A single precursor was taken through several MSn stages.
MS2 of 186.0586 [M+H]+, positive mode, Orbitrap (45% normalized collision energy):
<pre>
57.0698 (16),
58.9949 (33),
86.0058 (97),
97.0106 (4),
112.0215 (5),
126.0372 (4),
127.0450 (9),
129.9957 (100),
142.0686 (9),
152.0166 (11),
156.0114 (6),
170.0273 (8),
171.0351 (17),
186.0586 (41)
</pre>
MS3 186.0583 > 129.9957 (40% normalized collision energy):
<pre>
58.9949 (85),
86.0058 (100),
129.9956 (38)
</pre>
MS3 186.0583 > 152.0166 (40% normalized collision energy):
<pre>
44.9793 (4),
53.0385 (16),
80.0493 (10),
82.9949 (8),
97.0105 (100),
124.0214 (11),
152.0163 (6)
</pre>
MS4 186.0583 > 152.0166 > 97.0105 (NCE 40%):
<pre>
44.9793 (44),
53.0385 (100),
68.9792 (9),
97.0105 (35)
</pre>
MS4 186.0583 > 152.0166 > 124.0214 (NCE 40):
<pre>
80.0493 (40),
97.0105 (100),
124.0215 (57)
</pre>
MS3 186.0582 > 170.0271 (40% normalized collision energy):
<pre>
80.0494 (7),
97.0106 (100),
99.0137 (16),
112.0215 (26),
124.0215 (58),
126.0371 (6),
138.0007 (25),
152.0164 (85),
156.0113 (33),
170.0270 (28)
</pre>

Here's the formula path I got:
C8H12NO2S+ -(C4H8)-> C4H4NO2S+
C8H12NO2S+ -(CH6O)-> C7H6NOS+ -(C2HNO)-> C5H5S+
C8H12NO2S+ -(CH6O)-> C7H6NOS+ -(CO)-> C6H6NS+
C8H12NO2S+ -(CH4)-> C7H8NO2S+
Identify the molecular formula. C8H11NO2S
Connectivity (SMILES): CC(C)(C)c1ncsc1C(=O)O
